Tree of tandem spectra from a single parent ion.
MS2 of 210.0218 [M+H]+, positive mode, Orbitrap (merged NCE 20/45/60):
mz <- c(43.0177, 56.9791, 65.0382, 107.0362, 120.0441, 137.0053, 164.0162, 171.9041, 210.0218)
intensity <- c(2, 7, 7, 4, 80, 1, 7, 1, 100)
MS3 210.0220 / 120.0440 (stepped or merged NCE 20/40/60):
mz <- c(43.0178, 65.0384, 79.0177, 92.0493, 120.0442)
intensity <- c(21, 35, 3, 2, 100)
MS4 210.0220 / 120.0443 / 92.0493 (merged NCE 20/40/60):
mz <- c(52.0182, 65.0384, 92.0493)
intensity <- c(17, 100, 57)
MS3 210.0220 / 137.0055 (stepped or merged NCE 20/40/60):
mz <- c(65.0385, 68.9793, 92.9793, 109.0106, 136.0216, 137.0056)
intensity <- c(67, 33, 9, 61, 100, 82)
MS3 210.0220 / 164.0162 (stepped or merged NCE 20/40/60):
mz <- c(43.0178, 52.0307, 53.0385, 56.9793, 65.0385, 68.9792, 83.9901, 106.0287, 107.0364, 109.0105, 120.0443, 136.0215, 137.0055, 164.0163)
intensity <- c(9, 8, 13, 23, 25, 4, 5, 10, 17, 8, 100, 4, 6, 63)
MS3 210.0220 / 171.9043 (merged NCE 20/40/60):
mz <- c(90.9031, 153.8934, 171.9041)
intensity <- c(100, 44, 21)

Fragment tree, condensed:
C9H8NO3S+, minus CH2O2 gives C8H6NOS+
Molecular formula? C9H7NO3S
Propose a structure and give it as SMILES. Cc1ccc(-c2nc(C(=O)O)cs2)o1
